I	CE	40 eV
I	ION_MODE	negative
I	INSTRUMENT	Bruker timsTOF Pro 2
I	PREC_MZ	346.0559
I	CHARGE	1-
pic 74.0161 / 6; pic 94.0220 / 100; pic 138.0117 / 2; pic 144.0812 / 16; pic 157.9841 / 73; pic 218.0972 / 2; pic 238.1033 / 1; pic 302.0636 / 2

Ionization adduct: [M-H]-. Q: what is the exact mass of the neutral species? 347.0628. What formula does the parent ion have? C17H13FNO4S-. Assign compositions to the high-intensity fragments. 157.9841 C6H3FO2S-, 144.0812 C10H10N-, 94.0220 C6H3F-, 74.0161 C6H2-. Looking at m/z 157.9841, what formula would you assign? C6H3FO2S-. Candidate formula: C17H14FNO4S. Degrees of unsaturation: 11. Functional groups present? carboxylic acid, aniline nitrogen, sulfonamide, benzene ring, aryl fluoride. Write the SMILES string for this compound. O=C(O)c1ccc(S(=O)(=O)N2CC3(CC3)c3ccccc32)c(F)c1.
